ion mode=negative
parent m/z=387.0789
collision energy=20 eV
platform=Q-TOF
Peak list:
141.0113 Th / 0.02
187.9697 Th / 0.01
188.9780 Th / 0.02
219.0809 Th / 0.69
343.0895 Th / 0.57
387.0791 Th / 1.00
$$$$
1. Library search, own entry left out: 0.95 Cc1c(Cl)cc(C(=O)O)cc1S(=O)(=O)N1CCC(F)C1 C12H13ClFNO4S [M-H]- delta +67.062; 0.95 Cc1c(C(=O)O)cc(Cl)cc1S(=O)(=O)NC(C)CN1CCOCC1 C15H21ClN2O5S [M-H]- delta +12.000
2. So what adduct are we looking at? [M-H]-
3. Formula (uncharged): C16H21ClN2O5S
4. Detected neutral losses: CO2 (carbon dioxide) to 343.0895
5. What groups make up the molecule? carboxylic acid, tertiary amine, sulfonamide, benzene ring, morpholine, aryl chloride
6. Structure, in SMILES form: c1c(C(=O)O)cc(S(=O)(=O)NCC2(N3CCOCC3)CC2)c(C)c1Cl
